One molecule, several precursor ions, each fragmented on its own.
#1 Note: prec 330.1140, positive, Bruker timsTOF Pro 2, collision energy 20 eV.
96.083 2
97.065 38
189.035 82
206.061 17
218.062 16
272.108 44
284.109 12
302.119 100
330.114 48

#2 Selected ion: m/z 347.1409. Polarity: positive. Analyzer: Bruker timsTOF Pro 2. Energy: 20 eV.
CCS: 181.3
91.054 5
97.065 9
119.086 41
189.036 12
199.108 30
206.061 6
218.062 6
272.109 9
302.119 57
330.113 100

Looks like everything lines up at 346.1333 from 330.1140 as [M+H-NH3]+; 346.1336 from 347.1409 as [M+H]+ neutral.
- Formula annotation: C18H19FN2O4
- Dominant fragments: from the [M+H]+ precursor, 330.113 C18H17FNO4+; 302.119 C17H17FNO3+; 272.109 C16H15FNO2+; 189.036 C11H6FO2+; 97.065 C6H9O+
- What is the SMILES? NC(=O)C1(CNC(=O)c2ccc(-c3ccccc3F)o2)CCOCC1
- Proposed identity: 4-({[5-(2-fluorophenyl)furan-2-yl]formamido}methyl)oxane-4-carboxamide
